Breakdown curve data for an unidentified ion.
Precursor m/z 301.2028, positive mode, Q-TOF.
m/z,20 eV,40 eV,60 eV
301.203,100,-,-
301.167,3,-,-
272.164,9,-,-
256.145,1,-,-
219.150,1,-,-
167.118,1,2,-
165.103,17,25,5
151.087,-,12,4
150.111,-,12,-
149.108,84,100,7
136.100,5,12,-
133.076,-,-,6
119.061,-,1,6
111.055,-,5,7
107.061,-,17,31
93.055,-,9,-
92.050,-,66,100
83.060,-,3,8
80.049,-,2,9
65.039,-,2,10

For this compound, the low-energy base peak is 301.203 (C17H25N4O+) and the high-energy base peak is 92.050 (C6H6N+).
{"adduct": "[M+H]+", "formula": "C17H24N4O", "smiles": "c1cc(CN(CC)CC2CCOC2c2nccn2C)ccn1"}
